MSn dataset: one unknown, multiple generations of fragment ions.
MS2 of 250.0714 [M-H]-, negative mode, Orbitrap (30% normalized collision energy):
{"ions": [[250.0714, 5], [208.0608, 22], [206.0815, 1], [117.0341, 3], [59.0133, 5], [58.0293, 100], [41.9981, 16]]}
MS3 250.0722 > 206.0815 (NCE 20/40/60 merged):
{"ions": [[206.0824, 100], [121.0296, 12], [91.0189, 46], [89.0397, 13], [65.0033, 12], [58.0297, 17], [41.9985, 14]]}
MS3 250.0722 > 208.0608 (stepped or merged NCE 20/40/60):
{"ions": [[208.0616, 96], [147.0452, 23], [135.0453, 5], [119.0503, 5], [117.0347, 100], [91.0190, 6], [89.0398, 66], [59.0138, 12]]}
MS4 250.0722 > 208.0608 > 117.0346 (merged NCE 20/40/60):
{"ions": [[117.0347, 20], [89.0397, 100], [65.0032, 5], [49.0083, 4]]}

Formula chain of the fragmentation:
C12H12NO5- -(CO2)-> C11H12NO3-
C12H12NO5- -(C2H2O)-> C10H10NO4- -(C2H5NO3)-> C8H5O-
Assigned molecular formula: C12H13NO5
Structure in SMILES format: CC(=O)NC(CC(=O)O)c1ccc2c(c1)OCO2
